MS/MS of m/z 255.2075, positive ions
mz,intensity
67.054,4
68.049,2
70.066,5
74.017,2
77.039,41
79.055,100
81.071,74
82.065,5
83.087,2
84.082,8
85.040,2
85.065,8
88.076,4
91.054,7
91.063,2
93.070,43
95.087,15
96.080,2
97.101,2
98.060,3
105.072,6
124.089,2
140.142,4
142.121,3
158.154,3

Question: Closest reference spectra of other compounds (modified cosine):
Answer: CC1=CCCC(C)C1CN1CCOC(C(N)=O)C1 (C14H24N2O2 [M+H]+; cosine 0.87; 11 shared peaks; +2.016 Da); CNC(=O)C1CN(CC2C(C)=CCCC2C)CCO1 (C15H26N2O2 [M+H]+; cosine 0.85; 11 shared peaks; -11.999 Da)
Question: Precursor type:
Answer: [M+H]+
Question: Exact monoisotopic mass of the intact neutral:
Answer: 254.1994
Question: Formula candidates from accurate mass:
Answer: C14H26N2O2 (+3.1 ppm), C7H23FN8O (+9.2 ppm)
Question: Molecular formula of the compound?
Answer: C14H26N2O2
Question: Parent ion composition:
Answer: C14H27N2O2+
Question: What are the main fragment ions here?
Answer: 93.070 C7H9+; 81.071 C6H9+; 79.055 C6H7+
Question: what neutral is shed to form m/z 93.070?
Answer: C7H18N2O2
Question: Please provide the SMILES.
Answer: CC(C)(C)C1OCCC1CNC(=O)NCC1CC1
Question: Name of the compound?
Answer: 1-{[(2S,3R)-2-tert-butyloxolan-3-yl]methyl}-3-(cyclopropylmethyl)urea
Question: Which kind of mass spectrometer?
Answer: Bruker timsTOF Pro 2
Question: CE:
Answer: 60 eV
Question: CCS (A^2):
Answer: 162.1
